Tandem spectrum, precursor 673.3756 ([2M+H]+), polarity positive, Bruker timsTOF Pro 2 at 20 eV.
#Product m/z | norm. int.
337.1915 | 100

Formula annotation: C21H24N2O2
Which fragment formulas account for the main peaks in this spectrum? 337.1915 C21H25N2O2+
